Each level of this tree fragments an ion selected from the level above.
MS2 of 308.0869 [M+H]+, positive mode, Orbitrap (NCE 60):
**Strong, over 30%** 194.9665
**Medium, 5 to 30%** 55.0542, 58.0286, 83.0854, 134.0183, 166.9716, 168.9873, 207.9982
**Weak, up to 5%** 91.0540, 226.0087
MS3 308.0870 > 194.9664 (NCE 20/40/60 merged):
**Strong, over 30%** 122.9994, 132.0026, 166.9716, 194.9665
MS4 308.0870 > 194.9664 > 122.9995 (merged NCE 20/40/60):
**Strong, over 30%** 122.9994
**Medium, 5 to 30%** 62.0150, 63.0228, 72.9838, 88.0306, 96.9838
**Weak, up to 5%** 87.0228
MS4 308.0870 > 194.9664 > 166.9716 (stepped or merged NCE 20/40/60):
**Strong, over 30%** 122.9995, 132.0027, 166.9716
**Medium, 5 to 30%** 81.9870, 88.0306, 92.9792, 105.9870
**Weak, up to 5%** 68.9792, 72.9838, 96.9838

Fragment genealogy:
C16H19ClNOS+ -(C7H15N)-> C9H4ClOS+ -(CO)-> C8H4ClS+
1. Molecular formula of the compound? C16H18ClNOS
2. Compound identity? 3-chloro-N-cyclohexyl-N-methyl-1-benzothiophene-2-carboxamide
3. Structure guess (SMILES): CN(C(=O)c1sc2ccccc2c1Cl)C1CCCCC1
